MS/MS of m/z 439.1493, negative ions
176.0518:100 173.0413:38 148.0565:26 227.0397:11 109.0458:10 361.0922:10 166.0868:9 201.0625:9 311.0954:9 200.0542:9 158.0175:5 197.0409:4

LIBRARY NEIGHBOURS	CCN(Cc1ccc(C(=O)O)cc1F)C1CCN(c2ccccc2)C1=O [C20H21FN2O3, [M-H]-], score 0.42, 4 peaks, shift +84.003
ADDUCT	[M+HCOO]-
CANDIDATE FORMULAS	C16H31N2O3PS2 (-0.7 ppm), C20H21F3N2O3 (+1.7 ppm), C13H29Cl2FN4O4 (-9.9 ppm); 136 CHNOPSFCl formulas within 10 ppm
FORMULA	C20H21F3N2O3
FRAGMENTS	176.0518 C10H7FNO-, 148.0565 C9H7FN-, 109.0458 C7H6F-
NAME	1-{[4-(difluoromethoxy)-3-methoxyphenyl]methyl}-3-[(1R,2S)-2-(4-fluorophenyl)cyclopropyl]-1-methylurea
SMILES	COc1cc(CN(C)C(=O)NC2CC2c2ccc(F)cc2)ccc1OC(F)F
INSTRUMENT	Bruker timsTOF Pro 2
COLLISION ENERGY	40 eV
CCS	203.9
